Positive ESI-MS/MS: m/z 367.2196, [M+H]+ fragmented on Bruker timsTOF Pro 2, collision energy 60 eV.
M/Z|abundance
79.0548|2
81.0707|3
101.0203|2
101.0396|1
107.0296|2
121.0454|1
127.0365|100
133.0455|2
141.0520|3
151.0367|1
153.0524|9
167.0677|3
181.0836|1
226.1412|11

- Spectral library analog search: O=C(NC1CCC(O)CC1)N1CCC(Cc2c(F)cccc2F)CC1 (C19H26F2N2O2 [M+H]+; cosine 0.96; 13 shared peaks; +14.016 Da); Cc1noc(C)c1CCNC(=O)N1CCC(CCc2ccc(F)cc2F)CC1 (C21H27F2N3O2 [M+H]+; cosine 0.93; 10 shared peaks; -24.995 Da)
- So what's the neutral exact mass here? 366.2119
- Composition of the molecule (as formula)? C20H28F2N2O2
- MS2 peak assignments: 226.1412 C13H18F2N+; 167.0677 C10H9F2+; 153.0524 C9H7F2+; 141.0520 C8H7F2+; 127.0365 C7H5F2+; 81.0707 C6H9+
- Degrees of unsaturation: 7
- Molecular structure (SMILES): O=C(NC1CCC(O)CC1)N1CCC(CCc2ccc(F)cc2F)CC1
- Common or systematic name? 4-[2-(2,4-difluorophenyl)ethyl]-N-[(1r,4r)-4-hydroxycyclohexyl]piperidine-1-carboxamide
